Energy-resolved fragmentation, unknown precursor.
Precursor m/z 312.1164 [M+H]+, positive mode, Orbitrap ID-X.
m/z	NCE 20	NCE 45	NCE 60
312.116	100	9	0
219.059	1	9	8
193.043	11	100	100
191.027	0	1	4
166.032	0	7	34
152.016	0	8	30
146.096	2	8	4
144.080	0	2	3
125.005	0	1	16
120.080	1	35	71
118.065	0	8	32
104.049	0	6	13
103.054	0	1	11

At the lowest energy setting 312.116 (C17H18N3OS+) is the base peak; at the highest, 193.043 (C9H9N2OS+) is.
Elemental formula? C17H17N3OS
Canonical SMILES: c1(O)ccc2nc(N3CCN(c4ccccc4)CC3)sc2c1
